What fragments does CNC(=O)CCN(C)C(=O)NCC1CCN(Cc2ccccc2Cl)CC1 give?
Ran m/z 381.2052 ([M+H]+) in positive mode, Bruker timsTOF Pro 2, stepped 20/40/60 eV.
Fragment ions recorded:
strong (>30%): 265.1102 [C14H18ClN2O+] 125.0161 [C7H6Cl+]
medium (5-30%): 381.2055 [C19H30ClN4O2+] 117.1029 [C5H13N2O+] 74.0604 [C3H8NO+]
CCS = 188.3
